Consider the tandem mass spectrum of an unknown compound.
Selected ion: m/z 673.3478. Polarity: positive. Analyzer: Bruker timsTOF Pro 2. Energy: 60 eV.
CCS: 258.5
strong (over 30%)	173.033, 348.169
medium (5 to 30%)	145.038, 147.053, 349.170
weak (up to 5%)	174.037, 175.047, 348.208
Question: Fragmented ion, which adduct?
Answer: [2M+Na]+
Question: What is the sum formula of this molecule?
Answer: C19H23N3O2
Question: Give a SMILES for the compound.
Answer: CCCC1c2ccccc2CCN1C(=O)c1nc(C)c(C)[nH]c1=O
